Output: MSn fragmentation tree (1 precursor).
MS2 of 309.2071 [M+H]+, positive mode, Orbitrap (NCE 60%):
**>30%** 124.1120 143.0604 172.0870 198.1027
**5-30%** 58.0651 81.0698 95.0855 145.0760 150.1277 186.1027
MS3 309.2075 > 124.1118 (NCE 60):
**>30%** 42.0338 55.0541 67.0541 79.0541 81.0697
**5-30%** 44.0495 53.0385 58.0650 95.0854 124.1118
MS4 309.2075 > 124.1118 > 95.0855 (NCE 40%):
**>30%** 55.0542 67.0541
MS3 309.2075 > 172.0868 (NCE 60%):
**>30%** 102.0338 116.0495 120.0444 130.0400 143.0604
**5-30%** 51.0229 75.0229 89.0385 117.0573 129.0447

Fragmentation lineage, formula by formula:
C19H25N4+ -(C11H11N3)-> C8H14N+ -(CH3N)-> C7H11+
C19H25N4+ -(C9H15N)-> C10H10N3+
1. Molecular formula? C19H24N4
2. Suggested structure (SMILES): Cc1nnc(N2CC(N3CC4CCCC4C3)C2)c2ccccc12
